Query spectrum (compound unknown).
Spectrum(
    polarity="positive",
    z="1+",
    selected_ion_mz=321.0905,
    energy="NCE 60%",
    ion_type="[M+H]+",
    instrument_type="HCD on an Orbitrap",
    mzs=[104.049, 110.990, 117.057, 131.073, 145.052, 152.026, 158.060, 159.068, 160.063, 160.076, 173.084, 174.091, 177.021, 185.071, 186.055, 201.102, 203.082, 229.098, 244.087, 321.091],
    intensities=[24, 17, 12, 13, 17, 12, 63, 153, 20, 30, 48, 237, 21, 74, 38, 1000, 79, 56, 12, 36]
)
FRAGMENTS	229.098 C13H13N2O2+, 203.082 C11H11N2O2+, 201.102 C12H13N2O+, 186.055 C11H8NO2+, 185.071 C11H9N2O+, 160.076 C10H10NO+, 159.068 C10H9NO+, 158.060 C10H8NO+
FORMULA	C15H16N2O4S
RDBE	9
GROUPS	amide; methoxy; benzene ring; pyridine
SMILES	c12ccc(OC)cc1c(C(=O)NC1CCS(=O)(=O)C1)ccn2
